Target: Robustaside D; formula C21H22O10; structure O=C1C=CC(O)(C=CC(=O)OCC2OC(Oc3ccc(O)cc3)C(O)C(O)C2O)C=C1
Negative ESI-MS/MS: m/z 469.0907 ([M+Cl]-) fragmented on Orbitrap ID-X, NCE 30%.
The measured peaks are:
109.0291|0.28 C6H5O2-; 151.0394|0.15 C8H7O3-; 161.0243|0.20 C9H5O3-; 179.0345|1.00 C9H7O4-; 323.0743|0.16
